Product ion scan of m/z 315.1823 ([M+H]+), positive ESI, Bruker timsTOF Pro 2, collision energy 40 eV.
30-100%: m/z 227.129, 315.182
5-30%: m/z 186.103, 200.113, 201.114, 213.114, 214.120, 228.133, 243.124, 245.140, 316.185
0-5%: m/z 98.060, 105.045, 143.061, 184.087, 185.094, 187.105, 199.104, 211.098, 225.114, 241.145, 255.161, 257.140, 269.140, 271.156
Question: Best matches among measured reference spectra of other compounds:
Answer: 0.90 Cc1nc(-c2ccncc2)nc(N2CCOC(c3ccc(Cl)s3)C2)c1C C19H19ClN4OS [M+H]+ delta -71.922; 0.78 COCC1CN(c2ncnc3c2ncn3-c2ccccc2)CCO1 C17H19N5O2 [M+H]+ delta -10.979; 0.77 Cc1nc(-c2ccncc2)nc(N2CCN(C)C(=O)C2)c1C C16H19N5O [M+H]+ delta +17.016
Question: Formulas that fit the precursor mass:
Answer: C17H22N4O2 (+2.4 ppm), C16H27ClN2O2 (-3.4 ppm), C13H28ClFN2O3 (-7.1 ppm), C10H19FN10O (+7.3 ppm), C14H23F5N2 (-9.9 ppm); 28 CHNOPSFCl formulas within 10 ppm
Question: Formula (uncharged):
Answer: C17H22N4O2
Question: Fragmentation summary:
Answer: 227.129 C13H15N4+; 213.114 C12H13N4+; 186.103 C11H12N3+
Question: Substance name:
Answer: {4-[5,6-dimethyl-2-(pyridin-4-yl)pyrimidin-4-yl]-1,4-oxazepan-7-yl}methanol
Question: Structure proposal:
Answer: C(O)C1CCN(c2nc(-c3ccncc3)nc(C)c2C)CCO1
